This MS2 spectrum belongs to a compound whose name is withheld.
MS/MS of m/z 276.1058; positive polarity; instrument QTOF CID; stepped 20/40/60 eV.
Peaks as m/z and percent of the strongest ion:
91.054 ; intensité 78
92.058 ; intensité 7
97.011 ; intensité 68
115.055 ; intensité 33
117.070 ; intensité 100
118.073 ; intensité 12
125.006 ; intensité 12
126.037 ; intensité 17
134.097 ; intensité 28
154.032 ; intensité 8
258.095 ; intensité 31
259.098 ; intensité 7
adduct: [M+H]+
precursor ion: C15H18NO2S+
diagnostic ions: 91.054 = benzyl/tropylium
formula: C15H17NO2S
smiles: O=C(Cc1cccs1)NCC(O)Cc1ccccc1
